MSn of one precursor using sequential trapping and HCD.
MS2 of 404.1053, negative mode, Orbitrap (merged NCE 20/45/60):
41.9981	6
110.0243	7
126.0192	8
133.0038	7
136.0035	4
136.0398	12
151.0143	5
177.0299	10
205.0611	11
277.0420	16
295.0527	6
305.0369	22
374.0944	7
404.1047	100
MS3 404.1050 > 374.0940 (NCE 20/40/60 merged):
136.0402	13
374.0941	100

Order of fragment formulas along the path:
C19H16F2N3O5- -(CH2O)-> C18H14F2N3O4-
Adduct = [M-H]-
Formula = C19H17F2N3O5
Smiles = C1(C)COC2Cn3cc(C(=O)NCc4ccc(F)cc4F)c(=O)c(O)c3C(=O)N12
Name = Cabotegravir
